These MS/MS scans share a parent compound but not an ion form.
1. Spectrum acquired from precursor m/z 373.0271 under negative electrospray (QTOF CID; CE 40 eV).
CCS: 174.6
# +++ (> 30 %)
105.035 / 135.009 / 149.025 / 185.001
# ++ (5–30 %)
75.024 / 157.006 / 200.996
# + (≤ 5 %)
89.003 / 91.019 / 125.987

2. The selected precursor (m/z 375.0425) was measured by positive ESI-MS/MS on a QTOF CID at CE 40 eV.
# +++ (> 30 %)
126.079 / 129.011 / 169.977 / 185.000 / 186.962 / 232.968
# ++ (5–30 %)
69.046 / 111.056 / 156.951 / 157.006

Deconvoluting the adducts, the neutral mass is 374.0344 from 373.0271 as [M-H]-; 374.0352 from 375.0425 as [M+H]+.
Molecular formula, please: C14H15ClN2O6S
Which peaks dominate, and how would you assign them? from the [M+H]+ precursor, 232.968 C8H6ClO4S+; 186.962 C7H4ClO2S+; 185.000 C8H6ClO3+; 129.011 C6H6ClO+; 126.079 C6H10N2O+
Assigned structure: CCc1onc(C)c1NS(=O)(=O)c1cc(OC)c(C(=O)O)cc1Cl
